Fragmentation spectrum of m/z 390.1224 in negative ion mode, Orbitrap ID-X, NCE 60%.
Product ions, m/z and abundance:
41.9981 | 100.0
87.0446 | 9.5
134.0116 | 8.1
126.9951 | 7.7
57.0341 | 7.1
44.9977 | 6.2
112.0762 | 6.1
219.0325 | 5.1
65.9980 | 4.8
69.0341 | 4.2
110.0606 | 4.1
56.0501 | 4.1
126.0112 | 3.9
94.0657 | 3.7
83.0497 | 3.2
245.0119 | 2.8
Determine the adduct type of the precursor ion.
[M-H]-
Which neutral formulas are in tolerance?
C14H27F2NO5S2 (-0.5 ppm), C19H22ClN3O4 (-0.5 ppm), C10H26N5O7PS (+1.6 ppm), C15H23FN3O6P (-3.0 ppm), C16H23ClFN3O5 (-3.5 ppm); 61 CHNOPSFCl formulas within 5 ppm
Predicted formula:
C19H22ClN3O4
Best-matching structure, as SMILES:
COCC1(O)CCN(C(=O)Nc2ccnc(Oc3ccccc3Cl)c2)CC1
